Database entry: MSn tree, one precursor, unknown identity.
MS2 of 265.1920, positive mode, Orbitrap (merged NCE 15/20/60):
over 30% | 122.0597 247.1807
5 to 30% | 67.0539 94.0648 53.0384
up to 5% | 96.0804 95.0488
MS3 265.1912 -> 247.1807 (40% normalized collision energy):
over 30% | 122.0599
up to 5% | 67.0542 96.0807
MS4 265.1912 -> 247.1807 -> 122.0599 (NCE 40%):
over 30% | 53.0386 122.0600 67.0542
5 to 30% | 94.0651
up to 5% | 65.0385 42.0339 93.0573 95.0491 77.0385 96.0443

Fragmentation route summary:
C15H25N2O2+ -(H2O)-> C15H23N2O+ -(C8H15N)-> C7H8NO+
Adduct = [M+H]+
Formula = C15H24N2O2
Smiles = Cc1ccc(C(=O)NCC2(O)CCCCCC2)n1C
